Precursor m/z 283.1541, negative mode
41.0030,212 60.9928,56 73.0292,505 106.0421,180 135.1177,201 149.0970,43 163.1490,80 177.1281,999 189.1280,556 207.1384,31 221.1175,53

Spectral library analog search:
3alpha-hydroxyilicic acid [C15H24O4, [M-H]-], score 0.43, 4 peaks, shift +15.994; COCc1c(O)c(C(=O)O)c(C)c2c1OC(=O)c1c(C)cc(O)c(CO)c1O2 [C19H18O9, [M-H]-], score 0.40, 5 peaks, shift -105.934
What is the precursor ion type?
[M-H]-
Elemental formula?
C15H24O5
Fragment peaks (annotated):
189.1280 C13H17O-, 177.1281 C12H17O-, 135.1177 C10H15-, 73.0292 C3H5O2-, 41.0030 C2HO-
Rings/DBs:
4
State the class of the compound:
Fatty Acyls / Fatty acids and conjugates
What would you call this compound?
(4E,6E)-2-(hydroxymethyl)-3-(3-methoxy-3-oxopropyl)deca-4,6-dienoic acid
What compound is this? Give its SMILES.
C(C=CCCC)=CC(CCC(=O)OC)C(CO)C(=O)O
Instrument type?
Orbitrap ID-X
Which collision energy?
NCE 30
